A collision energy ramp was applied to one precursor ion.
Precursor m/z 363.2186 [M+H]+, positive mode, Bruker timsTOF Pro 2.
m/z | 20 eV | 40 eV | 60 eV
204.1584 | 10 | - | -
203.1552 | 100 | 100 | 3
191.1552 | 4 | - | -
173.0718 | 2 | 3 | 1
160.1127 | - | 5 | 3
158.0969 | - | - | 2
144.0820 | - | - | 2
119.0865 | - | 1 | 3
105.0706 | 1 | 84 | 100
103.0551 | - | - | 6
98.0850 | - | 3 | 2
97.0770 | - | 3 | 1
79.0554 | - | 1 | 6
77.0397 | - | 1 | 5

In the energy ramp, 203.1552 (C13H19N2+) starts as the base peak and 105.0706 (C8H9+) ends as it.
{"fragments": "203.1552 C13H19N2+; 105.0706 C8H9+", "formula": "C22H26N4O", "name": "2-(2-{4-[(2-methylphenyl)methyl]piperazin-1-yl}ethyl)-3,4-dihydroquinazolin-4-one", "smiles": "Cc1ccccc1CN1CCN(CCc2nc3ccccc3c(=O)[nH]2)CC1"}
